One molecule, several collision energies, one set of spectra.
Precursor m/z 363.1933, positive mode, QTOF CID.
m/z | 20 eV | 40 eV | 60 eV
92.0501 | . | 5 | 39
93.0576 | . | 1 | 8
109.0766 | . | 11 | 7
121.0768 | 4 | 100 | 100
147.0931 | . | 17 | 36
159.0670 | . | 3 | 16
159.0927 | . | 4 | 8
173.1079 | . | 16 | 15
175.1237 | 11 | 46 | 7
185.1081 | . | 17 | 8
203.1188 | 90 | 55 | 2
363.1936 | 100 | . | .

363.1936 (C20H23N6O+) rules the low-energy spectrum, and 121.0768 (C7H9N2+) rules the high-energy one.
adduct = [M+H]+
formula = C20H22N6O
smiles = Cc1ccc(N2CCC(C(=O)Nc3ccc(-c4nnc[nH]4)cc3)CC2)nc1
